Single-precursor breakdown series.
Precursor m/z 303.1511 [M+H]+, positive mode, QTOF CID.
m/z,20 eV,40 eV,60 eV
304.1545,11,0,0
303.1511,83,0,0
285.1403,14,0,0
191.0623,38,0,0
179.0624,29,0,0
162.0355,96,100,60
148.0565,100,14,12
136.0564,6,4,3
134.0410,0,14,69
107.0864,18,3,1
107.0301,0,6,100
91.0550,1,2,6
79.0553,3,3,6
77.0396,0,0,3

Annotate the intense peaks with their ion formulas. 285.1403 C17H18FN2O+; 191.0623 C10H8FN2O+; 179.0624 C9H8FN2O+; 162.0355 C9H5FNO+; 134.0410 C8H5FN+
Which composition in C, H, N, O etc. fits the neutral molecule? C17H19FN2O2
Best-matching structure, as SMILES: C1CCC2OCCC12CNC(=O)c1cc2c(F)cccc2[nH]1
